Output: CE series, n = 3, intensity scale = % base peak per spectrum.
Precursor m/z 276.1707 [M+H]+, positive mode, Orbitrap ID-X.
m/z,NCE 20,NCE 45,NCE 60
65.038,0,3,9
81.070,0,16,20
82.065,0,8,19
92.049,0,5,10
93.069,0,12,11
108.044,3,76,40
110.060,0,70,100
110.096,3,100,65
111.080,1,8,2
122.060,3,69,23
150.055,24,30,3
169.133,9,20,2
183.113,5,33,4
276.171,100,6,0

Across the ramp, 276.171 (C15H22N3O2+) is the base peak at the low end and 110.060 (C6H8NO+) at the high end.
1. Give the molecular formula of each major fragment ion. 183.113 C9H15N2O2+, 169.133 C9H17N2O+, 150.055 C8H8NO2+, 122.060 C7H8NO+, 110.096 C7H12N+, 110.060 C6H8NO+, 108.044 C6H6NO+, 93.069 C7H9+
2. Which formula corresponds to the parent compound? C15H21N3O2
3. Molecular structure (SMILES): O=C(COCc1ccccn1)NC12CCCC1NCC2
